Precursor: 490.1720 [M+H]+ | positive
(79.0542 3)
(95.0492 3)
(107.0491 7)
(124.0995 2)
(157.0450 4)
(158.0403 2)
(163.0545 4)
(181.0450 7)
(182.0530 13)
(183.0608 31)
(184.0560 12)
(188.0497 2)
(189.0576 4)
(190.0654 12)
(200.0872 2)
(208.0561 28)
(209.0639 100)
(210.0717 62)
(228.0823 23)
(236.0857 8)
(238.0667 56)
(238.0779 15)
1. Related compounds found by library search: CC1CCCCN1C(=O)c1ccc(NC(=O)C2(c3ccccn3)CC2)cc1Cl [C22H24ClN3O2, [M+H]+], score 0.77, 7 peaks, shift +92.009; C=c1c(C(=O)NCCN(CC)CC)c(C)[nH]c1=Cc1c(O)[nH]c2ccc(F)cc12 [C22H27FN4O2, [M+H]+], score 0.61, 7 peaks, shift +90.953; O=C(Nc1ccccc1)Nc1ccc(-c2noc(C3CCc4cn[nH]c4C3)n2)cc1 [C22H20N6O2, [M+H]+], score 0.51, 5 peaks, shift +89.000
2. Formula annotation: C26H24FN5O2S
3. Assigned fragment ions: 238.0667 C15H9FNO+, 236.0857 C11H14N3OS+, 210.0717 C14H9FN+, 208.0561 C14H7FN+, 190.0654 C14H8N+
4. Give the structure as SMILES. O=C(c1ccc2c(ccn2-c2ccc(F)cc2)c1)N1CC(N2CCN(C(=O)c3nccs3)CC2)C1
5. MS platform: Orbitrap ID-X, MSn scans merged into one pseudo-MS2
6. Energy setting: stepped or merged NCE 20/30/40/60
